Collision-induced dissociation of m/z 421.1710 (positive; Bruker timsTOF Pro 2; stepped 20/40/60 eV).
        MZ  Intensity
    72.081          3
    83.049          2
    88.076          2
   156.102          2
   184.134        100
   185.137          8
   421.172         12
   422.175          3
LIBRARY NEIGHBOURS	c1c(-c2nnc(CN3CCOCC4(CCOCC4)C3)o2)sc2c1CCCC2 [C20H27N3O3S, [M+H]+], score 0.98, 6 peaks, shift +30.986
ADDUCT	[M+H]+
CANDIDATE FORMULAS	C16H28ClF3N2O5 (-0.4 ppm), C20H25FN4O3S (+1.4 ppm), C15H32Cl2FN4O2P (+3.2 ppm), C20H22F2N4O4 (+6.7 ppm); 177 CHNOPSFCl formulas within 10 ppm
FORMULA	C20H25FN4O3S
PRECURSOR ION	C20H26FN4O3S+
SMILES	O=C(NCc1ccc(F)cc1)c1nnc(CN2CCOCC3(CCOCC3)C2)s1
